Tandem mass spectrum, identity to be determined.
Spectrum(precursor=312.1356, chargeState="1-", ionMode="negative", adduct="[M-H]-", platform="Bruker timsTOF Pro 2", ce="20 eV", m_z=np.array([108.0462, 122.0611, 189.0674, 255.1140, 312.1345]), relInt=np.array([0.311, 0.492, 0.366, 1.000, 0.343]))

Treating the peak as [M-H]- leaves a neutral of 312.1356 + 1.0073 = 313.1429 Da.
formula_candidates=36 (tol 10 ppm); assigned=C17H19N3O3; error=+0.8 ppm; rdbe=10
Given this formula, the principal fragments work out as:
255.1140 C15H15N2O2-, loss of C2H3NO
189.0674 C10H9N2O2-, loss of C7H9NO
122.0611 C7H8NO-, loss of C10H10N2O2
108.0462 C6H6NO-, loss of C11H12N2O2
Parts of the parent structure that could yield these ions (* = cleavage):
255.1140 *C(NC(=O)Cn1ccc(C)cc1=O)c1ccccc1
189.0674 *C(=O)NC(C(=O)NC)c1ccccc1
122.0611 *Cn1ccc(C)cc1=O
108.0462 *n1ccc(C)cc1=O
Verdict: N-methyl-2-[2-(4-methyl-2-oxo-1,2-dihydropyridin-1-yl)acetamido]-2-phenylacetamide, formula C17H19N3O3, SMILES C(=O)(Cn1ccc(C)cc1=O)NC(C(=O)NC)c1ccccc1.
Mirror-image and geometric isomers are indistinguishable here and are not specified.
